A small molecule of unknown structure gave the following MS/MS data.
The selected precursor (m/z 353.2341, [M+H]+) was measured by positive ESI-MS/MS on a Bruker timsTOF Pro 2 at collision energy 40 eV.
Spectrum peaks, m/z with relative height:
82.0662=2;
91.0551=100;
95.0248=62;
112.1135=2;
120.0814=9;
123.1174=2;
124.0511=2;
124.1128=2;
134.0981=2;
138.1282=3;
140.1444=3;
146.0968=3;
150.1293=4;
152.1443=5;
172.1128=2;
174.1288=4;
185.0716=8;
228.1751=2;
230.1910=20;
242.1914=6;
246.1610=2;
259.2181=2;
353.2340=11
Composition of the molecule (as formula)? C21H28N4O
SMILES: CC1(C)CN(C(=O)c2cn[nH]c2)C1C1CCN(Cc2ccccc2)CC1
